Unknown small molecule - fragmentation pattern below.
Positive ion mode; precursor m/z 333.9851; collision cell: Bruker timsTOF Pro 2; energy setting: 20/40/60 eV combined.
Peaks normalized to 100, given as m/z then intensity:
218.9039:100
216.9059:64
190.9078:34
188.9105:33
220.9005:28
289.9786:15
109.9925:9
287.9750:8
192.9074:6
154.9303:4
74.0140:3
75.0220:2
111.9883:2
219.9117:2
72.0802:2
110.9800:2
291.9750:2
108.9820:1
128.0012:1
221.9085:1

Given [M+H]+, one obtains M = 333.9851 - 1.0073 = 332.9778 Da.
The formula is C12H13BrClNO3 (+3.3 ppm, RDBE 6).
Explaining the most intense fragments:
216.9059 C7H3BrClO+, loss of C5H11NO2
188.9105 C6H3BrCl+, loss of C6H11NO3
109.9925 C6H3Cl+, loss of C6H11BrNO3
Annotated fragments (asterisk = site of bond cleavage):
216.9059 *C(=O)c1cc(Cl)ccc1Br
188.9105 *c1cc(Cl)ccc1Br
109.9925 *c1ccc(Cl)cc1*
Hence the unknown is CCCC(NC(=O)c1cc(Cl)ccc1Br)C(=O)O, corresponding to C12H13BrClNO3.
